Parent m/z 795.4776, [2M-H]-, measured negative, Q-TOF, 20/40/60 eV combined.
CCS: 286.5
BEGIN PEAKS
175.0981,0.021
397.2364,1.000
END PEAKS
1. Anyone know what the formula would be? C21H30N6O2
2. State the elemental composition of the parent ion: C42H59N12O4-
